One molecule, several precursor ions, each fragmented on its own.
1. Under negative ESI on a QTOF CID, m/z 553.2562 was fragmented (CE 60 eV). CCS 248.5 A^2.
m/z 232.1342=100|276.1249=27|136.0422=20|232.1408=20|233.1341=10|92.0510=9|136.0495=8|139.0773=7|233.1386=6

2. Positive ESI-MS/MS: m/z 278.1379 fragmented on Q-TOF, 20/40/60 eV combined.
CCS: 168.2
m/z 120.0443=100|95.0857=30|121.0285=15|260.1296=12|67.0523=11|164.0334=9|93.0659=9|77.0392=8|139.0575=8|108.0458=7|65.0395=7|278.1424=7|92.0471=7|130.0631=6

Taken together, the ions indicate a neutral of 277.1317 from 553.2562 as [2M-H]-, 277.1306 from 278.1379 as [M+H]+.
{"formula": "C15H19NO4", "fragments": "from the [M+H]+ precursor, 260.1296 C15H18NO3+; 164.0334 C8H6NO3+; 121.0285 C7H5O2+; 120.0443 C7H6NO+; 95.0857 C7H11+", "smiles": "C(=O)(O)c1ccc(NC(=O)CCC2CCOCC2)cc1"}
